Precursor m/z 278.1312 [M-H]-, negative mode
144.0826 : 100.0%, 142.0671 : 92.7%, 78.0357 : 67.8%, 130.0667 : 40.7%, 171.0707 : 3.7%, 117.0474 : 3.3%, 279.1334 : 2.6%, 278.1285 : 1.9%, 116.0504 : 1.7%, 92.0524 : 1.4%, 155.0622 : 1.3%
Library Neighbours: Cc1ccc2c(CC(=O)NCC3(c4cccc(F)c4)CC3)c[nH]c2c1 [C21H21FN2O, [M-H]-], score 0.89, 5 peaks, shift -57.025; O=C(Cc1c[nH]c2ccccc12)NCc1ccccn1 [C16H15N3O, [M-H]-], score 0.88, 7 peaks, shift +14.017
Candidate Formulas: C7H18FN9S (-1.8 ppm), C17H17N3O (+4.7 ppm), C9H18F5N3O (+5.3 ppm), C9H21N5O3S (+7.0 ppm), C12H17F4N3 (+9.4 ppm); 14 CHNOPSFCl formulas within 10 ppm
Formula: C17H17N3O
Rdbe: 11
Smiles: Cc1cccc2c(CC(=O)NCc3cccnc3)c[nH]c12
Instrument: Bruker timsTOF Pro 2
Collision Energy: 40 eV
Ccs: 165.8
